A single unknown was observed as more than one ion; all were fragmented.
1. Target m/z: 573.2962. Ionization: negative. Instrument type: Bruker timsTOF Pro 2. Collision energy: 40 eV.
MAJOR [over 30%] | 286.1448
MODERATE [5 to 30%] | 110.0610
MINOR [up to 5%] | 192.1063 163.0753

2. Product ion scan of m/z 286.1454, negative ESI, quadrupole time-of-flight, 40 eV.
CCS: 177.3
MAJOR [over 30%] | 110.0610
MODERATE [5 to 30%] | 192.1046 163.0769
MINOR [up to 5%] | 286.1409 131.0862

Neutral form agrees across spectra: 287.1517 from 573.2962 as [2M-H]-; 287.1527 from 286.1454 as [M-H]-.
{"formula": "C17H21NO3", "fragments": "from the [M-H]- precursor, 192.1046 C11H14NO2-, 163.0769 C10H11O2-, 131.0862 C10H11-, 110.0610 C6H8NO-", "smiles": "Cc1cccc(CC(CNC(=O)C2CC=CC2)C(=O)O)c1", "name": "3-[(cyclopent-3-en-1-yl)formamido]-2-[(3-methylphenyl)methyl]propanoic acid"}
